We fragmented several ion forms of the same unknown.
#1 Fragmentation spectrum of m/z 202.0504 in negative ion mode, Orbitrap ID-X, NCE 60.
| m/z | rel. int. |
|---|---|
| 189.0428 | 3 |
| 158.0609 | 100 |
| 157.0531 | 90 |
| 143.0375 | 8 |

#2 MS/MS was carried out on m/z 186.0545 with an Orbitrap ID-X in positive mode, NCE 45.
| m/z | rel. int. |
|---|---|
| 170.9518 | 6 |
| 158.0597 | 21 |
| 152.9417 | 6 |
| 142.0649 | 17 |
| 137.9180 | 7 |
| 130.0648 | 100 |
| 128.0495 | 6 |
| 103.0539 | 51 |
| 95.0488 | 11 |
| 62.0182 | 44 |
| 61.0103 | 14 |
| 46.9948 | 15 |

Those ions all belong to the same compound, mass 203.0577 from 202.0504 as [M-H]-, 203.0578 from 186.0545 as [M+H-H2O]+.
Formula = C11H9NO3
Fragments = from the [M+H-H2O]+ precursor, 158.0597 C10H8NO+, 142.0649 C10H8N+, 130.0648 C9H8N+, 128.0495 C9H6N+
Smiles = c1[nH]c2c(C)cccc2c(=O)c1C(=O)O
